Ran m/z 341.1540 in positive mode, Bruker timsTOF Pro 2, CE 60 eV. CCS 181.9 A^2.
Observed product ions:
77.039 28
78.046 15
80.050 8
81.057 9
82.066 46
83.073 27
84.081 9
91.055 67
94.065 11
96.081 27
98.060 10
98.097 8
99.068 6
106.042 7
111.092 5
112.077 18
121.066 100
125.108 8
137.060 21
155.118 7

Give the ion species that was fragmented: [M+H]+
Suggest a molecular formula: C16H24N2O4S
Substructure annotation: methoxy; tertiary amine; sulfonamide; benzene ring; piperidine; morpholine
Structure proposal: COc1ccc(S(=O)(=O)N2CCOC3CCN(C)CC32)c(C)c1
